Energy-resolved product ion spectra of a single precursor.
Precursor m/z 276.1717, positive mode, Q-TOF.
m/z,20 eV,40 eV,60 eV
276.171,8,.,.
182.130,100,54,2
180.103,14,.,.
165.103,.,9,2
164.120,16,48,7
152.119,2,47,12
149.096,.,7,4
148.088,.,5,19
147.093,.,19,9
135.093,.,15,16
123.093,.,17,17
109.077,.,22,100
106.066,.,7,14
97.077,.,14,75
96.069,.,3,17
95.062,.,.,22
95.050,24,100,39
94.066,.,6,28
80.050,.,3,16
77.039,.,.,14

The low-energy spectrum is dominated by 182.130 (C9H16N3O+), the high-energy spectrum by 109.077 (C6H9N2+).
How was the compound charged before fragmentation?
[M+H]+
Base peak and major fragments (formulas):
182.130 C9H16N3O+, 180.103 C10H14NO2+, 164.120 C9H14N3+, 152.119 C8H14N3+, 148.088 C8H10N3+, 147.093 C9H11N2+, 135.093 C8H11N2+, 123.093 C7H11N2+
Formula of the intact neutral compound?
C15H21N3O2
Which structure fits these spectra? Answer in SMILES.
Cc1nn(C)cc1C1OCCC1NC(=O)C=C1CCC1
Best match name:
2-cyclobutylidene-N-[(2R,3S)-2-(1,3-dimethyl-1H-pyrazol-4-yl)oxolan-3-yl]acetamide
